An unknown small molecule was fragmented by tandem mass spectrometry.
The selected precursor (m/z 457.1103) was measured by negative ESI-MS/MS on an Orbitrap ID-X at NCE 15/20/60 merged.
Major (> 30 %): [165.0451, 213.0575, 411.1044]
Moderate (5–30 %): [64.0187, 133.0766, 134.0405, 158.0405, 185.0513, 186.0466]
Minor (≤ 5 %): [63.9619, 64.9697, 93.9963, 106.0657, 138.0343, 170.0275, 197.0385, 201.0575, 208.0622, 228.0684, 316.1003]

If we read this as [M+HCOO]-, the neutral should be 457.1103 - 44.9982 = 412.1121 Da.
Of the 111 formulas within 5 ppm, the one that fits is C19H17FN6O2S (+0.8 ppm, RDBE 14).
Product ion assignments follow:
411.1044 C19H16FN6O2S-, loss of formic acid from the adduct (CH2O2)
93.9963 CH4NO2S-, loss of C19H14FN5O2
Structure: CNS(=O)(=O)c1ccc(CNc2ccc3nnc(-c4ccccc4F)n3n2)cc1 (C19H17FN6O2S).
